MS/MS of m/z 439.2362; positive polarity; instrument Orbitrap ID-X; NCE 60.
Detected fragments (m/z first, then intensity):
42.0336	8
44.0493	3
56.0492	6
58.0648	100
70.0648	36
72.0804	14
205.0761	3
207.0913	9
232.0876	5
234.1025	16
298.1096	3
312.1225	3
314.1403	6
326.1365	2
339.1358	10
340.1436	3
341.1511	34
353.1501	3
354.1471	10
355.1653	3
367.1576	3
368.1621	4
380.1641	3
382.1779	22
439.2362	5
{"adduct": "[M+H]+", "formula": "C25H26N8", "smiles": "Cc1nc(-c2cnn(C)c2)nc2c1[nH]c1ncc(-c3ccc(N4CCN(C)CC4)cc3)cc12"}
